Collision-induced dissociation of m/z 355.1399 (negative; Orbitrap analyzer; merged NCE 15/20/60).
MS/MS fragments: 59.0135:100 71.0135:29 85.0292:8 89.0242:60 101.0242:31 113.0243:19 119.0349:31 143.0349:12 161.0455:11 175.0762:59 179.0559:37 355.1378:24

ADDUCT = [M-H]-
FORMULA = C17H24O8
CLASS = Fatty acyl glycosides
GROUPS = carboxylic acid, alcohol, glycoside, benzene ring
SMILES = c1cccc(CCC(CC(=O)O)OC2OC(CO)C(O)C(O)C2O)c1
MAIN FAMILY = Lamiaceae
